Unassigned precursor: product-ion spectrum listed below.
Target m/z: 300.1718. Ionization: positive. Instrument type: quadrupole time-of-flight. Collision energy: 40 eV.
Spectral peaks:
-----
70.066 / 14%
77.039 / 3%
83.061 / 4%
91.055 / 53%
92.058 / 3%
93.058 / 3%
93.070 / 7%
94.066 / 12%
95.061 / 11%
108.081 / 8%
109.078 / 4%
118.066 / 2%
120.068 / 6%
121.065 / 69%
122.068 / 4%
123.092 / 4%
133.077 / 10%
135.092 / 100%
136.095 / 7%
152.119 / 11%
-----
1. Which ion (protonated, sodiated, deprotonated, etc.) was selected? [M+H]+
2. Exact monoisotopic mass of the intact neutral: 299.1634
3. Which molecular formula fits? C17H21N3O2
4. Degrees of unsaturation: 9
5. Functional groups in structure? amide; methoxy; benzene ring; pyrrolidine; pyrazole
6. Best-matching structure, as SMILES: C1(c2cnn(C)c2)CCCN1C(=O)Cc1ccccc1OC
